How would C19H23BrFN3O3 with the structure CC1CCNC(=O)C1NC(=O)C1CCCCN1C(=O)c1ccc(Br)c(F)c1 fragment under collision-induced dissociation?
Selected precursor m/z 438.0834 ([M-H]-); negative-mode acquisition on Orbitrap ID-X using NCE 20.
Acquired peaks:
30-100%: 438.083 [C19H22BrFN3O3-]; 284.008; 264.135 [C13H18N3O3-]; 78.918 [Br-] | 5-30%: 153.067 [C7H9N2O2-]; 172.940 [C6H3BrF-]; 327.015 [C13H13BrFN2O2-]
